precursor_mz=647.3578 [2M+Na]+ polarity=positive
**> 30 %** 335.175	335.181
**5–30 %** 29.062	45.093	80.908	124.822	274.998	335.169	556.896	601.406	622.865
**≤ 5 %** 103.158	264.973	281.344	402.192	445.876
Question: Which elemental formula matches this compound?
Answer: C19H24N2O2
Question: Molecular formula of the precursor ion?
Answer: C38H48N4NaO4+
Question: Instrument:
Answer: Bruker timsTOF Pro 2
Question: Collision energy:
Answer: 60 eV
Question: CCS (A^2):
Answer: 259.6
